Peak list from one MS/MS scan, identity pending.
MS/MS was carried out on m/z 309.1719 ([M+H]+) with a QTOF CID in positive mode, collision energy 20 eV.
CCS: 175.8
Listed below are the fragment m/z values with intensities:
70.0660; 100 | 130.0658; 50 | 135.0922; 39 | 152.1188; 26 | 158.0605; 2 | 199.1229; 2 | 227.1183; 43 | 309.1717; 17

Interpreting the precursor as [M+H]+ gives M = 309.1719 - 1.0073, i.e. 308.1646 Da.
At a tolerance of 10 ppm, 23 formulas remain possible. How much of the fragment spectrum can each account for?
C18H20N4O +3.0 ppm, 100%
C8H18F2N10O +4.3 ppm, 100%
C11H17FN10 +8.0 ppm, 83%
Rather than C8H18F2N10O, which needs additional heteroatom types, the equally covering C18H20N4O is selected (+3.0 ppm, RDBE 11).
What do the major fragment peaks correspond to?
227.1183 C14H15N2O+, loss of C4H6N2
152.1188 C8H14N3+, loss of C10H7NO
135.0922 C8H11N2+, loss of C10H10N2O
130.0658 C9H8N+, loss of C9H13N3O; indolylmethyl (quinolinium)
70.0660 C4H8N+, loss of C14H13N3O; pyrrolinium (proline/pyrrolidine immonium)
Substructures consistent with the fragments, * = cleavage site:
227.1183 *C1CCCN1C(=O)Cc1c[nH]c2ccccc12
152.1188 *N1CCCC1c1cnn(C)c1
135.0922 *CCCC(*)c1cnn(C)c1
130.0658 *Cc1c[nH]c2ccccc12
Answer: C18H20N4O, Cn1cc(C2CCCN2C(=O)Cc2c[nH]c3ccccc23)cn1
